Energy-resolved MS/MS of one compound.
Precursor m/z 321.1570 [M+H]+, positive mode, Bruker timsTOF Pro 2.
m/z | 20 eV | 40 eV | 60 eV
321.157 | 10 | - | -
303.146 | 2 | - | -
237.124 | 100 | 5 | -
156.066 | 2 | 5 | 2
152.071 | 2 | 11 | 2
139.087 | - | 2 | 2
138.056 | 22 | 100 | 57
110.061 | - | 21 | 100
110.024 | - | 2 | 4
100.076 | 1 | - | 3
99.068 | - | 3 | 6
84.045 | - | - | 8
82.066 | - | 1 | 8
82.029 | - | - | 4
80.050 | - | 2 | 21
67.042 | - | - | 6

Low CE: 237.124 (C12H17N2O3+) most intense. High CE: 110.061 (C6H8NO+) most intense.
FRAGMENTS	237.124 C12H17N2O3+, 152.071 C8H10NO2+, 138.056 C7H8NO2+, 110.061 C6H8NO+, 80.050 C5H6N+
FORMULA	C15H20N4O4
SMILES	CCCc1nc(C(=O)N2CCOC(C)C2c2nc(C)no2)co1
